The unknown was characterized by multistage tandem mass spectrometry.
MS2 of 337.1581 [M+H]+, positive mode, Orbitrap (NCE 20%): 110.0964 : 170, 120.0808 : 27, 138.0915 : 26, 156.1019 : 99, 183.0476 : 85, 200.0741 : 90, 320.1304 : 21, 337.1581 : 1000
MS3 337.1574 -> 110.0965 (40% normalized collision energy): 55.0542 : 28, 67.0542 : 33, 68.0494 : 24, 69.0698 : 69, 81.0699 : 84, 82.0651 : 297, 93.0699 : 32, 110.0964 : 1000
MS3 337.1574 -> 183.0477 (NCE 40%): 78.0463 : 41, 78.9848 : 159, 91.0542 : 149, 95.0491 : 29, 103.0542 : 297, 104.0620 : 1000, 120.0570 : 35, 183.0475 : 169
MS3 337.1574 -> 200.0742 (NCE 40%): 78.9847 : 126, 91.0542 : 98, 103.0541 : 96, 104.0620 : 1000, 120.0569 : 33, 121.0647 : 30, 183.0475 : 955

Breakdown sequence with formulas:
C17H25N2O3S+ -(C10H13NO3S)-> C7H12N+
C17H25N2O3S+ -(C8H14N2O)-> C9H11O2S+
C17H25N2O3S+ -(C8H11NO)-> C9H14NO2S+
Neutral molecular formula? C17H24N2O3S. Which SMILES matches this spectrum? CS(=O)(=O)c1ccccc1CCNC(=O)C12CCCC1NCC2.
